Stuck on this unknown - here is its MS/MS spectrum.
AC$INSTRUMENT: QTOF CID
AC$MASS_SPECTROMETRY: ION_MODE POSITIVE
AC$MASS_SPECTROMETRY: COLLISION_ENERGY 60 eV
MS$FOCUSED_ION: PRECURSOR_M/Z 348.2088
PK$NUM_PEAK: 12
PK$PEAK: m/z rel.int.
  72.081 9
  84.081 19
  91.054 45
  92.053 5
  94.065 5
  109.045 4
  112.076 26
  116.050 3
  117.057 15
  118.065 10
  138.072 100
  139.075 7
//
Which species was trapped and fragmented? [M+H]+
Elemental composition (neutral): C19H26FN3O2
Propose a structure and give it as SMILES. Cc1cccc(NCC(=O)N2CCC(C(=O)N3CCCC3)CC2)c1F
